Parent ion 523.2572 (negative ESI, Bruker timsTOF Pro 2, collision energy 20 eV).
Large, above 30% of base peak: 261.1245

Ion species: [2M-H]-. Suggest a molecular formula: C14H18N2O3. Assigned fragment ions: 261.1245 C14H17N2O3-.
